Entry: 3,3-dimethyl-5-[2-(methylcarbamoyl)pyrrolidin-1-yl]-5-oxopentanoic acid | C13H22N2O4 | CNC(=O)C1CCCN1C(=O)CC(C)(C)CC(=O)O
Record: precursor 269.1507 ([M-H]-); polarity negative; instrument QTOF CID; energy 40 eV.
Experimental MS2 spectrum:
97.0665 = 15% C6H9O-
99.0462 = 2% C5H7O2-
99.0568 = 14% C4H7N2O-
125.0719 = 12% C6H9N2O-
127.0882 = 100% C6H11N2O-
CCS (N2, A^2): 162.2
